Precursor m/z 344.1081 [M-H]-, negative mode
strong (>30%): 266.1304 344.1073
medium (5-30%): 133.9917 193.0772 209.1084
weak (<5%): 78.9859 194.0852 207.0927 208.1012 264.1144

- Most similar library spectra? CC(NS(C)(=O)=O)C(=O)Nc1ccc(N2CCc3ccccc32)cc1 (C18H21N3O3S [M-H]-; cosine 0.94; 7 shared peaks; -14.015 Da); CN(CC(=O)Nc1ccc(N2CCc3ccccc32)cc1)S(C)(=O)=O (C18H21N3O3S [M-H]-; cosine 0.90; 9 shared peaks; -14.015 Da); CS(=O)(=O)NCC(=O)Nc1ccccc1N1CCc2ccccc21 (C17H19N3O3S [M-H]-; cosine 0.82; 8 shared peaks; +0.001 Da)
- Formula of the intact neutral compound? C17H19N3O3S
- What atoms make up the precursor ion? C17H18N3O3S-
- Annotated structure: C(=O)(CNS(C)(=O)=O)Nc1ccc(N2CCc3ccccc32)cc1
- What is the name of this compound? N-[4-(2,3-dihydro-1H-indol-1-yl)phenyl]-2-methanesulfonamidoacetamide
- Instrument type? Bruker timsTOF Pro 2
- Collision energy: 20/40/60 eV combined
- Collision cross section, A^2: 191.4
